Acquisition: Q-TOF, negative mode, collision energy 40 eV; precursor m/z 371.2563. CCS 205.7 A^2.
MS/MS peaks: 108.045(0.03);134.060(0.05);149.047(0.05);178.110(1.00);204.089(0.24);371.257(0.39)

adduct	[M-H]-
formula	C20H32N6O
fragments	204.089 C9H10N5O-, 178.110 C8H12N5-, 149.047 C6H5N4O-, 134.060 C8H8NO-
smiles	C1CNCCN1c1ncc(NC(=O)N2CC3(CCCCC3)C2C(C)C)cn1
